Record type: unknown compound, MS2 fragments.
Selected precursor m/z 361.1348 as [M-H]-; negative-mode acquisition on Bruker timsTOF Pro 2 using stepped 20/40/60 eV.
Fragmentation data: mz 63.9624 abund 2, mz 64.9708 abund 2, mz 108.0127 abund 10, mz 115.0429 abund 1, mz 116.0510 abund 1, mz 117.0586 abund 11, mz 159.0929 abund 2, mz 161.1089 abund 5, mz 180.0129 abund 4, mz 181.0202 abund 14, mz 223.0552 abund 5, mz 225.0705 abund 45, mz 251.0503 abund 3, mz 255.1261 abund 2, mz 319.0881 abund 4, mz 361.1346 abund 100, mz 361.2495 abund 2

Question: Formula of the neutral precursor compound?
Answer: C17H22N4O3S
Question: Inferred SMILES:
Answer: CCNS(=O)(=O)c1ccc2c(c1)N(C(=O)c1cnn(C(C)C)c1)CC2
Question: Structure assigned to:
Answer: N-ethyl-1-[1-(propan-2-yl)-1H-pyrazole-4-carbonyl]-2,3-dihydro-1H-indole-6-sulfonamide
